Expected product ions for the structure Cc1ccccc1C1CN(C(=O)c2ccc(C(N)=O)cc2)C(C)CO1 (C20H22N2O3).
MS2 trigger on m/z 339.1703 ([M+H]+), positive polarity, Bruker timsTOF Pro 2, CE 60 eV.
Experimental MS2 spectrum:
74.016|4[C6H2+] 75.024|15[C6H3+] 91.055|3[C7H7+] 92.051|8[C6H6N+] 103.019|100[C7H3O+] 115.055|4[C9H7+] 117.071|2[C9H9+] 120.045|21[C7H6NO+] 148.040|30[C8H6NO2+] 165.071|3 178.078|9
